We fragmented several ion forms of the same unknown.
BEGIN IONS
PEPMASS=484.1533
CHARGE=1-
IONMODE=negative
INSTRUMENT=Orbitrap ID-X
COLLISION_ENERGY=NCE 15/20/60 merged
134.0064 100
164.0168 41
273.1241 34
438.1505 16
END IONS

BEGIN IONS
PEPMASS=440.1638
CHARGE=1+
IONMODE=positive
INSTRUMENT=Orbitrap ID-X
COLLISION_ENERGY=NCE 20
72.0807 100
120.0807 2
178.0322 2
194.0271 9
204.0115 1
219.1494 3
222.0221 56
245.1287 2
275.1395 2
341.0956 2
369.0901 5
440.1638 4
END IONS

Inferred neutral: 439.1551 from 484.1533 as [M+HCOO]-; 439.1565 from 440.1638 as [M+H]+
Q: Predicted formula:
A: C23H25N3O4S
Q: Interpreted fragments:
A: from the [M+HCOO]- precursor, 273.1241 C15H17N2O3-; 164.0168 C8H6NOS-; 134.0064 C7H4NS-
Q: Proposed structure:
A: s1c(C(O)C(O)C(=O)NC(Cc2ccccc2)C(=O)N2CCCC2)nc2ccccc12
